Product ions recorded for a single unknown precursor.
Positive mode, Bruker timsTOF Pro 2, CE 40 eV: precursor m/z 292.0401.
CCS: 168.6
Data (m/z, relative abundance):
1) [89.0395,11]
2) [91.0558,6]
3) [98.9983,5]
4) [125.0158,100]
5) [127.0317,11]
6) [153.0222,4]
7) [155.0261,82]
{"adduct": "[M+H]+", "neutral_mass": "291.0332", "precursor_ion": "C11H15ClNO4S+", "fragments": "155.0261 C8H8ClO+, 127.0317 C7H8Cl+, 125.0158 C7H6Cl+, 98.9983 C5H4Cl+, 91.0558 C7H7+, 89.0395 C7H5+", "diagnostic_ions": "125.0158 = chlorobenzyl; 91.0558 = benzyl/tropylium", "formula": "C11H14ClNO4S", "rdbe": "5", "groups": "amide; sulfone; methoxy; benzene ring; aryl chloride", "smiles": "COc1ccc(Cl)cc1CS(=O)(=O)C(C)C(N)=O"}
